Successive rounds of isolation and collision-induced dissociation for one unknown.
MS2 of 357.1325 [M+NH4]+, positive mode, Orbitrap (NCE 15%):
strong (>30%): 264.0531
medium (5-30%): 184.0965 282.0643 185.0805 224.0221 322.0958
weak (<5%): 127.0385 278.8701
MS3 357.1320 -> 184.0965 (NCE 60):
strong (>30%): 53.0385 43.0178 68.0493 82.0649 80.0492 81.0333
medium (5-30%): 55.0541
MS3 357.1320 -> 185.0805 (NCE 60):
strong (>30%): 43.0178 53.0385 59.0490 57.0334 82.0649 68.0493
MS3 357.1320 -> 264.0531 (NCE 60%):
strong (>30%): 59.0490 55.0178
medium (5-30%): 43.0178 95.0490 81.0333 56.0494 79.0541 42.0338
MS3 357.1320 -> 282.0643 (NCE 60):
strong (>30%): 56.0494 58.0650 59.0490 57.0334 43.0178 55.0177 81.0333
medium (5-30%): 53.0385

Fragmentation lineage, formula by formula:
C12H25N2O8S+ -(C3H12N2O4S)-> C9H13O4+
C12H25N2O8S+ -(C3H11NO2)-> C9H14NO6S+
C12H25N2O8S+ -(C3H9NO)-> C9H16NO7S+
- Which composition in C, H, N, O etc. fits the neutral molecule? C12H21NO8S
- Assign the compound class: Dioxolopyrans
- Candidate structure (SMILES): CC1(C)OC2COC3(COS(N)(=O)=O)OC(C)(C)OC3C2O1
- Compound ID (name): topiramate
